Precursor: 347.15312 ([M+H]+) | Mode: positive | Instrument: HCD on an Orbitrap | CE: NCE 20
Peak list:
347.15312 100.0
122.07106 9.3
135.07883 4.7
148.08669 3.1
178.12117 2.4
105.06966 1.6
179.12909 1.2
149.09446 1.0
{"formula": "C17H22N4O2S", "smiles": "Cc1ccc(N2CC(N(C)S(=O)(=O)CCc3ccccc3)C2)nn1"}
